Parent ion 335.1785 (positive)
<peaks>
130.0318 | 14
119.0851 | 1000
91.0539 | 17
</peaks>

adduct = [M+H]+
neutral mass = 334.1715
candidate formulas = C18H26N2O2S (-0.8 ppm), C16H28FO4P (+0.9 ppm), C13H27ClN6S (+1.7 ppm); 19 CHNOPSFCl formulas within 5 ppm
formula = C18H26N2O2S
fragments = 119.0851 C9H11+
smiles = Cc1ccc(C)c(CN2CCOC(C(=O)N3CCSCC3)C2)c1
instrument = Orbitrap ID-X
collision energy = 45% (normalized)
